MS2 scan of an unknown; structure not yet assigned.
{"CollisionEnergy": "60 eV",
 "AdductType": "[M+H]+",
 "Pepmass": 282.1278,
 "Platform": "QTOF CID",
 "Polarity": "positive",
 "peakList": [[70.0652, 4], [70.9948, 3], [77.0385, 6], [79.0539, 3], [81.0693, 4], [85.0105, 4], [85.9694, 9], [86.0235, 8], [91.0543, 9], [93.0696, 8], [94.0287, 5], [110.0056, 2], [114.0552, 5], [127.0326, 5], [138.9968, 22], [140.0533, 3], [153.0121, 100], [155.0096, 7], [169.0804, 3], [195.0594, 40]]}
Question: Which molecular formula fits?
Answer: C13H19N3O2S
Question: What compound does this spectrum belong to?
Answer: (3S)-3-hydroxy-N-(6-methyl-4,5,6,7-tetrahydro-1,3-benzothiazol-2-yl)pyrrolidine-1-carboxamide
Question: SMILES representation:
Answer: CC1CCc2nc(NC(=O)N3CCC(O)C3)sc2C1
